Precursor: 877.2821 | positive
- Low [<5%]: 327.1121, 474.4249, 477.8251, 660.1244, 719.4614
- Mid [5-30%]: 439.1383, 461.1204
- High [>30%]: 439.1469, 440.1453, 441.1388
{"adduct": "[2M+H]+", "neutral_mass": "438.1380", "formula": "C21H27ClN2O4S", "precursor_ion": "C42H55Cl2N4O8S2+", "instrument": "Bruker timsTOF Pro 2", "collision_energy": "20 eV", "ccs": "271.6"}
